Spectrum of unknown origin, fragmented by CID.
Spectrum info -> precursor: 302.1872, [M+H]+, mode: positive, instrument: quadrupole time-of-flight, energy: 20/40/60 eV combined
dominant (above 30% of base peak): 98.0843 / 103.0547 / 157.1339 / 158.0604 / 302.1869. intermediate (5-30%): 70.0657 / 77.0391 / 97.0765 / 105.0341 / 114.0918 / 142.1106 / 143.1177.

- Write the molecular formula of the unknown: C17H23N3O2
- Structure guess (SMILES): COCCN1CCN(Cc2nc(-c3ccccc3)co2)CC1
